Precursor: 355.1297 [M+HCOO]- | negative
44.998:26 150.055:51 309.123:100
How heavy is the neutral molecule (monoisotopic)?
310.1317
Formulas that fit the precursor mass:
C10H19F5N2O3 (-0.3 ppm), C18H18N2O3 (-0.8 ppm), C11H15FN8O2 (+4.2 ppm); 21 CHNOPSFCl formulas within 5 ppm
Top-ranked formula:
C18H18N2O3
Structure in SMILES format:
O=C(COc1ccccc1)NC1CC(=O)N(c2ccccc2)C1
What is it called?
N-(5-oxo-1-phenylpyrrolidin-3-yl)-2-phenoxyacetamide
Instrument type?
Orbitrap ID-X
Which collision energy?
NCE 15%
